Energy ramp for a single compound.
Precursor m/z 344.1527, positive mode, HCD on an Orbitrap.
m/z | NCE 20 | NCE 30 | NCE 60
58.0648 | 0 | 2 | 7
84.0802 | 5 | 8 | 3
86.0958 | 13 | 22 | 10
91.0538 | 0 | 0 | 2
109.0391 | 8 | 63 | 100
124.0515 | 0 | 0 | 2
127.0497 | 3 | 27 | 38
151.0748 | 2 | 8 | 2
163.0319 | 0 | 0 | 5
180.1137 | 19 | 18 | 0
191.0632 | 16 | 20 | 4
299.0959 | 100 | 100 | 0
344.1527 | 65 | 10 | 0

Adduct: [M+H]+
Fragments: 299.0959 C15H15N4OS+, 180.1137 C9H14N3O+
Formula: C17H21N5OS
Smiles: CN(C)CCCN(C(=O)c1ccn(C)n1)c1nc2ccccc2s1
